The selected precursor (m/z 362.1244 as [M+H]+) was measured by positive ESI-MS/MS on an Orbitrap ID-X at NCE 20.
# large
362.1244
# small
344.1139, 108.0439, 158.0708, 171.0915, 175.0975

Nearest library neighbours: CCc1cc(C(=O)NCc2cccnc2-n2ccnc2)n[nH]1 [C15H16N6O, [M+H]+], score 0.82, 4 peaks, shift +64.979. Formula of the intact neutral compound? C19H15N5O3. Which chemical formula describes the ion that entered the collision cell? C19H16N5O3+. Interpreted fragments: 344.1139 C19H14N5O2+. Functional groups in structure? amide, imide, benzene ring, pyridine, imidazole. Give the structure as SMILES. c1(CNC(=O)CN2C(=O)c3ccccc3C2=O)cccnc1-n1ccnc1.
